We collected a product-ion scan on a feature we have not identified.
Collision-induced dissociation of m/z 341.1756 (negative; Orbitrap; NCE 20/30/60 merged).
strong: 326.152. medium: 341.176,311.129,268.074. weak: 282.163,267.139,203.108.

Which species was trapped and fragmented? [M-H]-. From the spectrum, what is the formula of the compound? C21H26O4. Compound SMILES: COc1c(C(C)C)cc(O)c2c1CCC1C3=C(CCC21C)C(=O)OC3. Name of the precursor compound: Neotriptophenolide. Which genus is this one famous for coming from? Tripterygium.
